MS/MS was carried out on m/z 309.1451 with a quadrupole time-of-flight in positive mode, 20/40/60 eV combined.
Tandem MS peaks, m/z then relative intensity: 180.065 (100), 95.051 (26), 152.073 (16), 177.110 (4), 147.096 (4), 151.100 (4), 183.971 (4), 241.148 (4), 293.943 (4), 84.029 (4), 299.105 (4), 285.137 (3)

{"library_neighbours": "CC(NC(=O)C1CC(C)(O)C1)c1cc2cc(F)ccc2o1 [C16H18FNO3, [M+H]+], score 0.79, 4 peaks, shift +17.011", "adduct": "[M+H]+", "neutral_mass": "308.1372", "formula": "C15H20N2O5", "smiles": "Cc1ccc(C(=O)N(C)CC(=O)N2CCCC(C(=O)O)C2)o1"}
